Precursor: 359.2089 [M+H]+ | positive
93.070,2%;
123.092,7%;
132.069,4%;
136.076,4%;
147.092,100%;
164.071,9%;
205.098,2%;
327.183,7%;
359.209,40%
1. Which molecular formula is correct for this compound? C19H26N4O3
2. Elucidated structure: COC1CC(c2nc(C)c(C)[nH]2)N(C(=O)c2cc(O)nc(C(C)C)c2)C1
3. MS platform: Bruker timsTOF Pro 2
4. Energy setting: stepped 20/40/60 eV
5. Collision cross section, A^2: 196.2
